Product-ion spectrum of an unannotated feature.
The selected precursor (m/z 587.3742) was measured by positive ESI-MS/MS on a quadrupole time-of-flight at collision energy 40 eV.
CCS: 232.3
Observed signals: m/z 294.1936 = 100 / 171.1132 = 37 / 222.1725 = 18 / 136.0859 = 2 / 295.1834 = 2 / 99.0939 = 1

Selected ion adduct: [2M+H]+
Precursor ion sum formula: C28H47N10O4+
Give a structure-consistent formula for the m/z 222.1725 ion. C11H20N5+
Provide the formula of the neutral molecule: C14H23N5O2
Unsaturation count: 6
Predicted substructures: amide, alcohol, tertiary amine, piperazine
Best-matching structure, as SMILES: C1CCCc2nnc(CN3CCN(C(=O)C(C)O)CC3)n21
